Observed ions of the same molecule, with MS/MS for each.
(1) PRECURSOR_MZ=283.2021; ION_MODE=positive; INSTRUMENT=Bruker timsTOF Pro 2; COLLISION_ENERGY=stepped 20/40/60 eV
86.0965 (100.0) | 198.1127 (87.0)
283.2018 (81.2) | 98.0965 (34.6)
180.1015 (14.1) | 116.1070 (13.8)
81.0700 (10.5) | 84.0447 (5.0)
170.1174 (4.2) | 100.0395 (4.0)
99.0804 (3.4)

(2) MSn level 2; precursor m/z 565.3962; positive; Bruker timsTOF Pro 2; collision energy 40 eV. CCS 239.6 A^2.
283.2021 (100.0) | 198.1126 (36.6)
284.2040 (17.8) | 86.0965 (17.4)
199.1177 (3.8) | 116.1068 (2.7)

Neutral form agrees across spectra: 282.1948 from 283.2021 as [M+H]+, 282.1945 from 565.3962 as [2M+H]+.
1. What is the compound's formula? C15H26N2O3
2. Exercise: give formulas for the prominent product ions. from the [2M+H]+ precursor, 283.2021 C15H27N2O3+; 198.1126 C10H16NO3+; 86.0965 C5H12N+
3. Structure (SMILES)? CC(C)CN1CC(C(=O)N2CCCC(O)C2C)CC1=O
4. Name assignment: rac-4-[(2R,3R)-3-hydroxy-2-methylpiperidine-1-carbonyl]-1-(2-methylpropyl)pyrrolidin-2-one
